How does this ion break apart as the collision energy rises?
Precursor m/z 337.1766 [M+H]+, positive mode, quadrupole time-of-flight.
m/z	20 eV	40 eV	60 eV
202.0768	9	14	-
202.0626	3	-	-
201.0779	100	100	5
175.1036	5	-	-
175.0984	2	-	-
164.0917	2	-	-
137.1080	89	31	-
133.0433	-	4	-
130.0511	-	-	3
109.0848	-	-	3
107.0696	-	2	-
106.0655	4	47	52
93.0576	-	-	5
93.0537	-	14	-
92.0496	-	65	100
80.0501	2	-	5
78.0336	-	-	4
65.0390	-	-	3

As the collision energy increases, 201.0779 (C10H9N4O+) gives way to 92.0496 (C6H6N+) as the dominant ion.
Q: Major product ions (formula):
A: 201.0779 C10H9N4O+, 137.1080 C8H13N2+, 106.0655 C7H8N+, 92.0496 C6H6N+
Q: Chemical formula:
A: C18H20N6O
Q: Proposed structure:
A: CC(c1ccccn1)N(C)C(=O)Nc1ccn(Cc2ccccn2)n1
